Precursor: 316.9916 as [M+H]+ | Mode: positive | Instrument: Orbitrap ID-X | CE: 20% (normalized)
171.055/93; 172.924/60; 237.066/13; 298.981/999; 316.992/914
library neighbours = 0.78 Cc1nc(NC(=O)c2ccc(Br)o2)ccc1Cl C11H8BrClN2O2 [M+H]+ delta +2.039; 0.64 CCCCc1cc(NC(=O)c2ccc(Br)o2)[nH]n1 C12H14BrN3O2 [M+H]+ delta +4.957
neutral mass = 315.9847
formula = C14H9BrN2O2
fragments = 298.981 C14H8BrN2O+; 172.924 C5H2BrO2+; 171.055 C10H7N2O+
smiles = O=C(Nc1cccc2cccnc12)c1ccc(Br)o1
